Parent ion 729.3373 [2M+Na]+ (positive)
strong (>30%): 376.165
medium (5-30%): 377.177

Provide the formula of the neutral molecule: C20H23N3O3. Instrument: Bruker timsTOF Pro 2. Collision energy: 20 eV. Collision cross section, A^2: 271.1.
